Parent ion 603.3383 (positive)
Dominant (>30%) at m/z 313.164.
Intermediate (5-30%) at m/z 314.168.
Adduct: [2M+Na]+
Neutral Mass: 290.1743
Formula: C15H22N4O2
Instrument: Bruker timsTOF Pro 2
Collision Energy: 20 eV
Ccs: 240.0
